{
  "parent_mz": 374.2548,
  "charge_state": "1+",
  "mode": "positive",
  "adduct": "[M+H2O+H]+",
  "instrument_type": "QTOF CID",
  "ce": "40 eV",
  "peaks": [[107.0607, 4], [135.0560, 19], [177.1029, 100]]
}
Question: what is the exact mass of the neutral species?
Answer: 355.2372
Question: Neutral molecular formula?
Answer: C20H29N5O
Question: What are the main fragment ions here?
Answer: 177.1029 C10H13N2O+, 135.0560 C7H7N2O+, 107.0607 C6H7N2+
Question: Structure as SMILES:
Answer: CC(C)N1CCCC(CNC(=O)NCc2ccccc2-n2ccnc2)C1
